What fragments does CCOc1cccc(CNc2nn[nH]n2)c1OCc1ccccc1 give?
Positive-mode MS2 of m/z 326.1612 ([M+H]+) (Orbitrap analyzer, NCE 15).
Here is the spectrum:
326.1614:11 = C17H20N5O2+
241.1225:6 = C16H17O2+
188.0932:6 = C9H10N5+
176.0932:35 = C8H10N5+
151.0753:100 = C9H11O2+
123.0440:3
91.0542:9 = C7H7+
